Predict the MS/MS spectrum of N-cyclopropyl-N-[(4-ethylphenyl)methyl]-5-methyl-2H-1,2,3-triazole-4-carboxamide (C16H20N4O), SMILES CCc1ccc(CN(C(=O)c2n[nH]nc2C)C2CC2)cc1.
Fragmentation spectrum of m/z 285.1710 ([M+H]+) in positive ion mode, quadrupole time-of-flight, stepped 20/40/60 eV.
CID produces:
{"mass_to_charge": [77.039, 91.055, 103.055, 104.063, 115.055, 117.071, 119.087],
 "I": [0.04, 0.28, 0.06, 0.10, 0.02, 0.09, 1.00]}
